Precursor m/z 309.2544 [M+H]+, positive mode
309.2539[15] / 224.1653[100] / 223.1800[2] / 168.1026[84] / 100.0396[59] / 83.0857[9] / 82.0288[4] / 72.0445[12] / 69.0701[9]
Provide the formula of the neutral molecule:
C18H32N2O2
What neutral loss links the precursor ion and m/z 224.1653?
C5H11N
Which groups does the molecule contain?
amide
Which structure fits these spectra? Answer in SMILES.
C(CCC1CCCCC1)NC(=O)CCC(=O)NC1CCCC1
Instrument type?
Bruker timsTOF Pro 2
CE:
20/40/60 eV combined
CCS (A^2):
193.6
